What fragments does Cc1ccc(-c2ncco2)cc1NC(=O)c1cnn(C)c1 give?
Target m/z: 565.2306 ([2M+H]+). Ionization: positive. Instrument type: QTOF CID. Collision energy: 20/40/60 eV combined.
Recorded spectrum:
strong (>30%): 283.120 [C15H15N4O2+]
medium (5-30%): 109.040 [C5H5N2O+]
weak (<5%): 201.066 [C11H9N2O2+]
